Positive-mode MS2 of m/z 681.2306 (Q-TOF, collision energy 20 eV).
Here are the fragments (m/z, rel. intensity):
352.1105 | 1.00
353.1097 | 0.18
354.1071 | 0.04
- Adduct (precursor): [2M+Na]+
- Neutral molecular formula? C14H20FN3O3S
